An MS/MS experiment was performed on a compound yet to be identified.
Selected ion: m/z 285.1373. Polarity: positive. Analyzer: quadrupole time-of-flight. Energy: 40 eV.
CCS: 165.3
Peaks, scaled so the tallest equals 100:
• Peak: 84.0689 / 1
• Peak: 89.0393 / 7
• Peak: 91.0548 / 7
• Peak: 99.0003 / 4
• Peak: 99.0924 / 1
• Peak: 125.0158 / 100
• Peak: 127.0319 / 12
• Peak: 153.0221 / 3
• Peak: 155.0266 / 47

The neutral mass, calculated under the [M+H]+ assumption, is 285.1373 - 1.0073 = 284.1300 Da.
Entry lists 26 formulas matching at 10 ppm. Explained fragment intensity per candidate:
C9H18F2N4O4 +1.5 ppm, 100%
C12H20N4O2S -2.4 ppm, 100%
C14H21ClN2O2 +3.1 ppm, 100%
C13H21N2O3P +3.7 ppm, 100%
C8H16N10S +7.1 ppm, 100%
The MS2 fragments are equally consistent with C14H21ClN2O2 and with C8H16N10S; C14H21ClN2O2 is the formula (+3.1 ppm, RDBE 5).
Main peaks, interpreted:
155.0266 C8H8ClO+, loss of C6H14N2O
127.0319 C7H8Cl+, loss of C7H14N2O2
125.0158 C7H6Cl+, loss of C7H16N2O2; chlorobenzyl
99.0003 C5H4Cl+, loss of C9H18N2O2
91.0548 C7H7+, loss of C7H15ClN2O2; benzyl/tropylium
89.0393 C7H5+, loss of C7H17ClN2O2
Substructure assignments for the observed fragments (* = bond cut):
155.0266 *Cc1cc(Cl)ccc1OC
127.0319 *Cc1cc(Cl)ccc1*
125.0158 *Cc1cc(Cl)ccc1*
Confirmed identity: 2-{4-[(5-chloro-2-methoxyphenyl)methyl]piperazin-1-yl}ethan-1-ol, C14H21ClN2O2, COc1ccc(Cl)cc1CN1CCN(CCO)CC1
